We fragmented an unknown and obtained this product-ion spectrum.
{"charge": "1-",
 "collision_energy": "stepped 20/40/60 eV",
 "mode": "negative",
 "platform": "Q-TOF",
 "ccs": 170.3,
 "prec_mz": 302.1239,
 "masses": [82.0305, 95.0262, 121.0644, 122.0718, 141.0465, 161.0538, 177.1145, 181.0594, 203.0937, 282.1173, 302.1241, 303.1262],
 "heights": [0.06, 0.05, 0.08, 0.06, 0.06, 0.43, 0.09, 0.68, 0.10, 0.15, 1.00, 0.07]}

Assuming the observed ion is [M-H]-, M is 302.1239 + 1.0073 = 303.1312 Da.
Only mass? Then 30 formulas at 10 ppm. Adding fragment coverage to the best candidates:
C12H16F3N5O +1.6 ppm, 93%
C15H15F2N5 +5.4 ppm, 84%
C8H23FN5O2PS +5.8 ppm, 90%
C7H19F2N7O2S +7.5 ppm, 90%
Of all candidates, C12H16F3N5O explains the product ions best (+1.6 ppm, RDBE 6).
Going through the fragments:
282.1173 C12H14F2N5O-, loss of hydrogen fluoride (FH)
203.0937 C10H11N4O-, loss of C2H4F3N
181.0594 C6H8F3N2O-, loss of C6H7N3
177.1145 C9H13N4-, loss of C3H2F3NO
161.0538 C6H7F2N2O-, loss of C6H8FN3
141.0465 C6H6FN2O-, loss of C6H9F2N3
122.0718 C6H8N3-, loss of C6H7F3N2O
So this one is 2-{3-cyclopropyl-5H,6H,7H,8H-[1,2,4]triazolo[4,3-a]pyrazin-7-yl}-N-(2,2,2-trifluoroethyl)acetamide, C12H16F3N5O, with SMILES c12nnc(C3CC3)n1CCN(CC(=O)NCC(F)(F)F)C2.
